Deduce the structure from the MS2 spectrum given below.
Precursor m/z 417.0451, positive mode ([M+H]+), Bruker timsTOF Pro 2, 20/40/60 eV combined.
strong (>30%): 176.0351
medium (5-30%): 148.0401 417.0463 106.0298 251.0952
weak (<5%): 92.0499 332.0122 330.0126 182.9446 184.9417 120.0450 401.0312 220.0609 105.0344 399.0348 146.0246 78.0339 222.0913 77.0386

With [M+H]+ as the ion type, we get M = 417.0451 - 1.0073 = 416.0378.
The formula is C19H17BrN2O4 (+1.6 ppm, RDBE 12).
What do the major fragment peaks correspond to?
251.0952 C16H13NO2+, loss of C3H5BrNO2
176.0351 C9H6NO3+, loss of C10H12BrNO
148.0401 C8H6NO2+, loss of C11H12BrNO2
106.0298 C6H4NO+, loss of C13H14BrNO3
92.0499 C6H6N+, loss of C13H12BrNO4
These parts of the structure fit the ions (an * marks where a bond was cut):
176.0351 *C(=O)c1ccc2c(c1)NC(=O)CO2
148.0401 *c1ccc2c(c1)NC(=O)CO2
Compound: 6-[2-(4-bromophenyl)morpholine-4-carbonyl]-3,4-dihydro-2H-1,4-benzoxazin-3-one. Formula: C19H17BrN2O4. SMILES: O=C1COc2ccc(C(=O)N3CCOC(c4ccc(Br)cc4)C3)cc2N1.
